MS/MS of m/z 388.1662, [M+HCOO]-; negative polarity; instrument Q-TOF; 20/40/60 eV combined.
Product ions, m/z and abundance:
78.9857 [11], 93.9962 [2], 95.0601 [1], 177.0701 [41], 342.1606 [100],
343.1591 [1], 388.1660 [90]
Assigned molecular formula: C14H25N5O3S. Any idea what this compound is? 3-[1-(1,5-dimethyl-1H-pyrazol-4-yl)ethyl]-1-(1-methanesulfonylpiperidin-4-yl)urea. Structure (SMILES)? C1(NC(=O)NC(C)c2cnn(C)c2C)CCN(S(C)(=O)=O)CC1.
